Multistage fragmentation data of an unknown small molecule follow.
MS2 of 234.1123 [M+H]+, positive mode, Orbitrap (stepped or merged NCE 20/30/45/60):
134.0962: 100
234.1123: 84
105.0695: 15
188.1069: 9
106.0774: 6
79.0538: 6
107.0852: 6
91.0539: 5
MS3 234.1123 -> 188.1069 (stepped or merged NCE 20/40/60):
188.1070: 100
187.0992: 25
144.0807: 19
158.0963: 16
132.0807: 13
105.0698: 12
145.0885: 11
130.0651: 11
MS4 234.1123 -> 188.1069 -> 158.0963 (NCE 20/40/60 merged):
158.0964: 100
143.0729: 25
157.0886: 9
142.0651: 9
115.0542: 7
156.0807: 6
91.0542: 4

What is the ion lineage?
C13H16NO3+ -(CH2O2)-> C12H14NO+ -(CH2O)-> C11H12N+
Question: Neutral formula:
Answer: C13H15NO3
Question: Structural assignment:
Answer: Cc1ccc(N2CC(C(=O)O)CC2=O)cc1C
